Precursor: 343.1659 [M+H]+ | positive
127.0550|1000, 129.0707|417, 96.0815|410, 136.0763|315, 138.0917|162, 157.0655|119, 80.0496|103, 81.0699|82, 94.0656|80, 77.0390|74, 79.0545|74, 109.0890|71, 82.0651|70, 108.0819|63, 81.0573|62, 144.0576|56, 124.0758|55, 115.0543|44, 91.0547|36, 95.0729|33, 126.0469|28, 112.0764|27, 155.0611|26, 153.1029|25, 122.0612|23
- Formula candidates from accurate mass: C13H28Cl2N4O2 (-0.9 ppm), C19H22N2O4 (+1.9 ppm), C17H24F2N2OS (+2.6 ppm), C13H24F2N2O6 (-4.7 ppm), C9H21ClF2N10 (-6.1 ppm); 56 CHNOPSFCl formulas within 10 ppm
- Deduce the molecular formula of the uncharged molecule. C19H22N2O4
- Formula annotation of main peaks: 129.0707 C10H9+, 127.0550 C10H7+, 96.0815 C6H10N+
- Molecular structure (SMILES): NC(=O)CC1(O)CCCN(C(=O)COc2ccc3ccccc3c2)C1
- Instrument: Bruker timsTOF Pro 2
- Collision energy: 60 eV
- Collision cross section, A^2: 175.0
